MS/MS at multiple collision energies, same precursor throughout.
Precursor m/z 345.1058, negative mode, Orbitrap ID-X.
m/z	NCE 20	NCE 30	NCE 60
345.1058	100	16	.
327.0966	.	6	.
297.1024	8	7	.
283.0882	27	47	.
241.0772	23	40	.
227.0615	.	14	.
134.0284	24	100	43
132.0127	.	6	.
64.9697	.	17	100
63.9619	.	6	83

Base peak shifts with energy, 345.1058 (C13H21N4O3S2-) first, then 64.9697 (HO2S-) at the top of the ramp.
1. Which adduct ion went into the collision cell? [M-H]-
2. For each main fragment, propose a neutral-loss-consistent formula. 283.0882 C11H15N4O3S-, 241.0772 C9H13N4O2S-, 227.0615 C8H11N4O2S-, 134.0284 C4H8NO2S-, 64.9697 HO2S-, 63.9619 O2S-
3. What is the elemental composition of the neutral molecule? C13H22N4O3S2
4. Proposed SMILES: CSCC(C)(O)CNc1ccc(S(=O)(=O)NCC2CC2)nn1
5. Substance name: N-(cyclopropylmethyl)-6-{[2-hydroxy-2-methyl-3-(methylsulfanyl)propyl]amino}pyridazine-3-sulfonamide
